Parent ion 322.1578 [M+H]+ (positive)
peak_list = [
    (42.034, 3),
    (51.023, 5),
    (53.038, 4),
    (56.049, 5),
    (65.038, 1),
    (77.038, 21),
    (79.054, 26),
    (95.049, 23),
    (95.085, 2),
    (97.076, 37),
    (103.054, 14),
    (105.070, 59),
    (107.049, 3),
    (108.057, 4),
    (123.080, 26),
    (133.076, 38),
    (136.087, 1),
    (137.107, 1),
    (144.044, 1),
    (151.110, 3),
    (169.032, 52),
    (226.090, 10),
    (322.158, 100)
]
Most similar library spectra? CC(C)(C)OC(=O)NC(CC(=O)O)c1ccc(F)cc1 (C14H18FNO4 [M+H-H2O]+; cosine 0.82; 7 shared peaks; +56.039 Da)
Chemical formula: C16H23N3O2S
Fingerprint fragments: 77.038 = phenyl
Resolved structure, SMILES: Cc1cc(C)n(C(C)CNS(=O)(=O)c2ccc(C)c(C)c2)n1
Instrument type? Orbitrap ID-X, MSn scans merged into one pseudo-MS2
Collision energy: NCE 20/30/40/60 merged
